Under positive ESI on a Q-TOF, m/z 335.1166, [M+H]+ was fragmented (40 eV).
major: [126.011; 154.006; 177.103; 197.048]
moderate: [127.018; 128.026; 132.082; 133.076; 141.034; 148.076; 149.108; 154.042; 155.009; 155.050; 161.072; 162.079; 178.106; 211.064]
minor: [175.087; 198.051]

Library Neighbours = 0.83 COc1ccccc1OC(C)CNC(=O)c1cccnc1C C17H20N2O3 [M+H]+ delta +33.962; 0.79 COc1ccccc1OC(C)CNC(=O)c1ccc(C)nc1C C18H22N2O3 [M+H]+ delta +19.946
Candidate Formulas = C10H19ClN8OS (+0.7 ppm), C17H19ClN2O3 (+2.7 ppm), C12H21F3O5S (+9.4 ppm); 79 CHNOPSFCl formulas within 10 ppm
Formula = C17H19ClN2O3
Precursor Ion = C17H20ClN2O3+
Fragments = 197.048 C9H10ClN2O+, 177.103 C10H13N2O+, 161.072 C9H9N2O+, 154.006 C7H5ClNO+, 149.108 C9H13N2+, 148.076 C9H10NO+, 128.026 C6H7ClN+, 126.011 C6H5ClN+
Rdbe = 9
Smiles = COc1ccccc1OC(C)CNC(=O)c1c(Cl)ccnc1C
